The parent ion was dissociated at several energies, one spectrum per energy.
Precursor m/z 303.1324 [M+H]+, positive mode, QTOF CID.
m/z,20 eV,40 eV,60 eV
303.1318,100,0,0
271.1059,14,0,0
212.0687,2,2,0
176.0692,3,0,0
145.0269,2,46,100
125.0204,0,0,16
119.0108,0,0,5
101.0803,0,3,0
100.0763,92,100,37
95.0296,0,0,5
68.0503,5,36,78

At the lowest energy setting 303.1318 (C14H18F3N2O2+) is the base peak; at the highest, 145.0269 (C7H4F3+) is.
1. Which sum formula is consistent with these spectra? C14H17F3N2O2
2. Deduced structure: COC1CNC(C(=O)N(C)Cc2cc(F)c(F)c(F)c2)C1
